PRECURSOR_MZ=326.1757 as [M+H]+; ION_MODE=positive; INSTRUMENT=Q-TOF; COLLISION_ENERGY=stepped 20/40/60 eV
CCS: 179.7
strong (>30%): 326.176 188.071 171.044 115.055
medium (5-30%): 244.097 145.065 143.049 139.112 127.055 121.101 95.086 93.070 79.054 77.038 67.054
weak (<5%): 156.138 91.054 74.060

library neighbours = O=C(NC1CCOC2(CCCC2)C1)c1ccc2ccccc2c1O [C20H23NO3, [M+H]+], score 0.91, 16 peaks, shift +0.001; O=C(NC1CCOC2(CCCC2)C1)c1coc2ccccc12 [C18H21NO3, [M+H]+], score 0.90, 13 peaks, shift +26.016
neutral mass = 325.1678
candidate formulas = C13H29ClN3O2P (-0.5 ppm), C14H29Cl2N3O (-1.1 ppm), C20H23NO3 (+1.9 ppm), C14H24N5O2P (+5.1 ppm), C10H21F6N5 (-5.2 ppm); 29 CHNOPSFCl formulas within 10 ppm
formula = C20H23NO3
precursor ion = C20H24NO3+
fragments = 188.071 C11H10NO2+; 171.044 C11H7O2+; 139.112 C9H15O+; 115.055 C9H7+; 95.086 C7H11+
groups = amide; phenol; benzene ring
smiles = O=C(NC1CCOC2(CCCC2)C1)c1cc2ccccc2cc1O
